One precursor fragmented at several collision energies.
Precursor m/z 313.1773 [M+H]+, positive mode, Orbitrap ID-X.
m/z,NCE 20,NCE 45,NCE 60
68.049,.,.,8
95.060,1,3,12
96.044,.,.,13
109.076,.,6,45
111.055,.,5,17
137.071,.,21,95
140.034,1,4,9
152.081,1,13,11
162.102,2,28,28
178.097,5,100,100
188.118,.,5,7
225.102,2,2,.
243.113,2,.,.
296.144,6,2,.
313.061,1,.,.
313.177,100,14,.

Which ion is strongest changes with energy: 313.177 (C16H21N6O+) at the low end, 178.097 (C9H12N3O+) at the high end.
Assign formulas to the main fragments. 178.097 C9H12N3O+; 162.102 C9H12N3+; 152.081 C7H10N3O+; 137.071 C7H9N2O+; 111.055 C5H7N2O+. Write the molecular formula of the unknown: C16H20N6O. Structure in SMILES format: COc1cc(N2CCN(c3ccnc(C4CC4)n3)CC2)ncn1.
